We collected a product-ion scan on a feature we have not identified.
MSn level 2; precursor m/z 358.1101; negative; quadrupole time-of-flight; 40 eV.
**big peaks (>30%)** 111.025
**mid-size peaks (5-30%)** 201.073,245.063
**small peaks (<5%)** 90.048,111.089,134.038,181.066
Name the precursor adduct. [M-H]-
Chemical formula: C19H18FNO5
Substructures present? carboxylic acid; amide; benzene ring; morpholine; aryl fluoride
Structure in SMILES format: O=C(O)C1COCCN1C(=O)c1cccc(COc2cccc(F)c2)c1
